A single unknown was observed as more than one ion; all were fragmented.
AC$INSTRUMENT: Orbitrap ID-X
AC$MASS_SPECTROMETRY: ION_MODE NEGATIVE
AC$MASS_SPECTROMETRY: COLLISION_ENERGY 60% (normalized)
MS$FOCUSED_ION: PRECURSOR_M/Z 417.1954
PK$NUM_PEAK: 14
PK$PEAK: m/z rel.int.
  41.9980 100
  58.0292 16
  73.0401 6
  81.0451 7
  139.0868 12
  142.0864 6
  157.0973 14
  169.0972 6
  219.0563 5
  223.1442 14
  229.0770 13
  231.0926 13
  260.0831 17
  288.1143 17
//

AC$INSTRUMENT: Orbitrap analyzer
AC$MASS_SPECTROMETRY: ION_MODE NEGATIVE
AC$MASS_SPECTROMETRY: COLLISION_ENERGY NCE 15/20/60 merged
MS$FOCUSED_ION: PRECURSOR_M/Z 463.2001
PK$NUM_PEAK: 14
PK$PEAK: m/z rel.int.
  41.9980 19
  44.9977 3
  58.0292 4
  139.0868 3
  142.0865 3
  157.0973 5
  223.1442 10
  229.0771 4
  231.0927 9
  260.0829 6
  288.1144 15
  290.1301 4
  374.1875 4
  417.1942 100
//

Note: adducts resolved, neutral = 418.2027 from 417.1954 as [M-H]-, 418.2019 from 463.2001 as [M+HCOO]-.
{"formula": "C21H27FN4O4", "fragments": "from the [M-H]- precursor, 223.1442 C12H19N2O2-; 157.0973 C7H13N2O2-; 139.0868 C7H11N2O-; 58.0292 C2H4NO-; 41.9980 CNO-", "smiles": "O=C(CN1CCC2(CC1)NC(=O)N(Cc1ccc(F)cc1)C2=O)NCC1CCCO1"}
